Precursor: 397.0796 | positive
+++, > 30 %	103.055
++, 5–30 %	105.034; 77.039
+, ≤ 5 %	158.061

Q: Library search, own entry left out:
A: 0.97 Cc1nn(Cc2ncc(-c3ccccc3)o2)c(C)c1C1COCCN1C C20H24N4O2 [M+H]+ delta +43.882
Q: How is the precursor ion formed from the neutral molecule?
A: [M+H]+
Q: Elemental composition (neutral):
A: C19H16N4O2S2
Q: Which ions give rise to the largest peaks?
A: 105.034 C7H5O+, 77.039 C6H5+
Q: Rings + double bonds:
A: 14
Q: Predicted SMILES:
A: COc1ccccc1Nc1nnc(SCc2ncc(-c3ccccc3)o2)s1
Q: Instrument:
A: Bruker timsTOF Pro 2
Q: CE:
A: 60 eV
Q: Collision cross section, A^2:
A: 199.3
